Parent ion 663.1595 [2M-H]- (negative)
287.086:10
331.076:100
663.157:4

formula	C16H16N2O4S
fragments	331.076 C16H15N2O4S-, 287.086 C15H15N2O2S-
smiles	O=C(CC1CCOc2ccccc21)NCc1nc(C(=O)O)cs1
instrument	Bruker timsTOF Pro 2
collision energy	20 eV
ccs	249.3
